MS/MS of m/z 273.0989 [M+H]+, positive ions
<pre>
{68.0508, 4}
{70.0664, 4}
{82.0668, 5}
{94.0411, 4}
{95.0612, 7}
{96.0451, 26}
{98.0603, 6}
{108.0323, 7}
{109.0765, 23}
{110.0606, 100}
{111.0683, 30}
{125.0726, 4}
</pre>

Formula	C13H12N4O3
Smiles	Cc1ncn(Cc2nc(-c3ccco3)no2)c(=O)c1C
Instrument	Bruker timsTOF Pro 2
Collision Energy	60 eV
Ccs	165.9
